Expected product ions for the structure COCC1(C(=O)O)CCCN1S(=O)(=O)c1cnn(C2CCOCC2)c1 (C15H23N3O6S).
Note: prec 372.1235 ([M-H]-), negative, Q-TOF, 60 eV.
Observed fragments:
# Mass,norm. int.,Ion
151.088,100,C8H11N2O-
123.069,22,C7H9NO-
129.984,8,C3H2N2O2S-
93.045,5,C5H5N2-
215.048,3,C8H11N2O3S-
67.029,3,C3H3N2-
